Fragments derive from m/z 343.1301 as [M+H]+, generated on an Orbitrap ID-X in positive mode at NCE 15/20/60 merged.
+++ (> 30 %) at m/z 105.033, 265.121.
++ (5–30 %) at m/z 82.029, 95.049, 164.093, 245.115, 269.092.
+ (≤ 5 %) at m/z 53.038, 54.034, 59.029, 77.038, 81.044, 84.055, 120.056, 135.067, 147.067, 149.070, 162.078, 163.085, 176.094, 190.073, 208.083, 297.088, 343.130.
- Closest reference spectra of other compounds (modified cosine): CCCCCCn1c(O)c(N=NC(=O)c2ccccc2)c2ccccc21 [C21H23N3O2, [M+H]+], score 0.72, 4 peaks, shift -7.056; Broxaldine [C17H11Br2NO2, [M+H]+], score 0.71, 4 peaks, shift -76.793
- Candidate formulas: C16H23FN2OS2 (-2.2 ppm), C18H18N2O5 (+3.7 ppm), C13H24FO7P (-4.5 ppm); 35 CHNOPSFCl formulas within 5 ppm
- Chemical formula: C18H18N2O5
- Write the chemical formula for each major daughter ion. 269.092 C15H13N2O3+, 208.083 C10H12N2O3+, 105.033 C7H5O+, 82.029 C4H4NO+
- Which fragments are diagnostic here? 105.033 = benzoyl, 77.038 = phenyl
- Can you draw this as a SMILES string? [O-][N+](=O)c1ccc(CC(NC(=O)c2ccccc2)C(=O)OCC)cc1
